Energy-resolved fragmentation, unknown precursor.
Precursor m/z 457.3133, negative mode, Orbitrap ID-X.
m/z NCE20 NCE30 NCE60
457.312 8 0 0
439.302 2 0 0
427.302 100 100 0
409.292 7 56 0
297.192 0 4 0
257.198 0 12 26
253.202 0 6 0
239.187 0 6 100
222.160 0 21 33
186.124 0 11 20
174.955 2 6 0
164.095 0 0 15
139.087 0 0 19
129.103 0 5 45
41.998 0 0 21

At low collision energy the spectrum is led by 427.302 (C20H39N6O4-); at high energy, 239.187 (C12H23N4O-) takes over.
adduct: [M-H]-
formula: C21H42N6O5
name: LSKL, Inhibitor of Thrombospondin (TSP-1)
smiles: C(CCCN)C(NC(=O)C(CO)NC(=O)C(N)CC(C)C)C(=O)NC(CC(C)C)C(N)=O
